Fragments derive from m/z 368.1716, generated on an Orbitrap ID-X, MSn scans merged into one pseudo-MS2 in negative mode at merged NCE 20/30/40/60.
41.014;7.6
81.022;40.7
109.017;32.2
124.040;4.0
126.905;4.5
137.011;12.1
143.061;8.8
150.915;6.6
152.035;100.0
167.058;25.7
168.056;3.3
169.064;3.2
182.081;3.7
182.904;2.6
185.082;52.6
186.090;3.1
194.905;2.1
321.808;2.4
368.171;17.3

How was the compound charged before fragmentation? [M-H]-. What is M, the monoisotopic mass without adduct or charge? 369.1801. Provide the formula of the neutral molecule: C19H23N5O3. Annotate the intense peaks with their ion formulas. 185.082 C10H9N4-, 182.081 C9H12NO3-, 169.064 C10H7N3-, 168.056 C10H6N3-, 143.061 C9H7N2-. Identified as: trimetrexate. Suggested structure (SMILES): COc1cc(NCc2ccc3nc(N)nc(N)c3c2C)cc(OC)c1OC.
